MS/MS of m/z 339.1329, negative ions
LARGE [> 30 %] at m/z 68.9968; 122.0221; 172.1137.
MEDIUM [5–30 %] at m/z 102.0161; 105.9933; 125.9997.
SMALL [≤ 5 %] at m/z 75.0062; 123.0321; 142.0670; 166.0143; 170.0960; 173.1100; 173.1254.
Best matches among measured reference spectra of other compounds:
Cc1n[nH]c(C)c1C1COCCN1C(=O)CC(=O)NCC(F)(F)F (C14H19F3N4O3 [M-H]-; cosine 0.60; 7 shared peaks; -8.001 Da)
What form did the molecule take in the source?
[M-H]-
Possible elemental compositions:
C18H23F2O2P (-0.6 ppm), C17H19F3N2O2 (+0.9 ppm), C17H22F2N2OS (-5.6 ppm), C13H26Cl2N4O2 (-9.1 ppm), C9H20F4N4O5 (+9.4 ppm); 62 CHNOPSFCl formulas within 10 ppm
Elemental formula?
C17H19F3N2O2
How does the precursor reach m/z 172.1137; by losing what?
C5H4F3NO2
Ring/double-bond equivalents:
8
SMILES:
C(=O)(CC(=O)N1CC2(CCCC2)c2ccccc21)NCC(F)(F)F
MS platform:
Bruker timsTOF Pro 2
Collision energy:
60 eV
CCS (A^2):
183.2
